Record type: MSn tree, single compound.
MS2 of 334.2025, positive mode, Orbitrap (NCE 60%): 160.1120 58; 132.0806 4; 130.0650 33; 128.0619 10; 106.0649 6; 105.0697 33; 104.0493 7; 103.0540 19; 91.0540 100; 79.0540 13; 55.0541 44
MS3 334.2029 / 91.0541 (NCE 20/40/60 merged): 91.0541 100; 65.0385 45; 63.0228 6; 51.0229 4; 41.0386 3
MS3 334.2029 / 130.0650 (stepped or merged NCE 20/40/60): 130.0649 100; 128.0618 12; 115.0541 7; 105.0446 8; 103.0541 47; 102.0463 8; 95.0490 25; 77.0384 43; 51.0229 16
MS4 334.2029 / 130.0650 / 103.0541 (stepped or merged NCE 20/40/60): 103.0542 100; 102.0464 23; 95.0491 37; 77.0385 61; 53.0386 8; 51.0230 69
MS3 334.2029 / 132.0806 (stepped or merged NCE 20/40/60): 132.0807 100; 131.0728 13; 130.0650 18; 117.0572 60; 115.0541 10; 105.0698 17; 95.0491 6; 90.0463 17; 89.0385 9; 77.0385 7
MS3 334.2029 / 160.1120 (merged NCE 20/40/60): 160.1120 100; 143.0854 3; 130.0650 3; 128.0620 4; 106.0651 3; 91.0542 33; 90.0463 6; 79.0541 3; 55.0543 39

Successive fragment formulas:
C20H24N5+, minus C13H17N5 gives C7H7+
C20H24N5+, minus C11H16N4 gives C9H8N+, minus CHN gives C8H7+
C20H24N5+, minus C11H14N4 gives C9H10N+
C20H24N5+, minus C9H10N4 gives C11H14N+
Question: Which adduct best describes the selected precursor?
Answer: [M+H]+
Question: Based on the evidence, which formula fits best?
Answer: C20H23N5
Question: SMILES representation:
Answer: CCC(C)(N=Cc1ccccc1)c1nnnn1-c1c(C)cccc1C
